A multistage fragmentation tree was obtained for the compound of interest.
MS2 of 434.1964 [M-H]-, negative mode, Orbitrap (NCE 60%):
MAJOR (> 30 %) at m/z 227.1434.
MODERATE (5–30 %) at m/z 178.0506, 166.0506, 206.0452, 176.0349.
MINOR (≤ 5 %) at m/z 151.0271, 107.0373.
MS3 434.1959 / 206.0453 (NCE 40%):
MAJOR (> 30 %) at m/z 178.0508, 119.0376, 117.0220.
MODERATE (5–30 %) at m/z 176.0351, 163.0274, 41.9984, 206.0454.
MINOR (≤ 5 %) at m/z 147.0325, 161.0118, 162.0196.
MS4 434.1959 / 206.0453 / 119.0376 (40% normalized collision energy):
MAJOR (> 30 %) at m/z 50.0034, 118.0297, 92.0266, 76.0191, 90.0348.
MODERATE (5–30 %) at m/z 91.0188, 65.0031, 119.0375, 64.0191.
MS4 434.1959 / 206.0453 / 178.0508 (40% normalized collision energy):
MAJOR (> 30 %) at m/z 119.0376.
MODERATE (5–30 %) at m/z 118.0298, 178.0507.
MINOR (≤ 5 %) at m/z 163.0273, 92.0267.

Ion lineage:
C26H28NO5-, minus C16H20O gives C10H8NO4-, minus C3H3O3 gives C7H5NO-
C26H28NO5-, minus C16H20O gives C10H8NO4-, minus CO gives C9H8NO3-
Formula: C26H29NO5. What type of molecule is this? Benzene and substituted derivatives / Benzoic acids and derivatives. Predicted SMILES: COC(=O)c1ccc(O)c(NC(=O)COc2ccc(C34CC5CC(CC(C5)C3)C4)cc2)c1.
